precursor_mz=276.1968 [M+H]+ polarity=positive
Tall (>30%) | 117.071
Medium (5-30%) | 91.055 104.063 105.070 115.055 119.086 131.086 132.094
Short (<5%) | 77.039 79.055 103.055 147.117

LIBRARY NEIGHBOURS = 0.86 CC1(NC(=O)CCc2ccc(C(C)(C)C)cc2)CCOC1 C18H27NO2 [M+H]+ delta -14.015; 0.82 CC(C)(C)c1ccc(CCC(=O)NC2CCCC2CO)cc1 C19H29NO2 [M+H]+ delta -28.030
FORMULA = C17H25NO2
FRAGMENTS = 132.094 C10H12+, 117.071 C9H9+, 91.055 C7H7+
SMILES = N1(Cc2ccc(C(C)(C)C)cc2)CCCC(C(=O)O)C1
INSTRUMENT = Bruker timsTOF Pro 2
COLLISION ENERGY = 60 eV
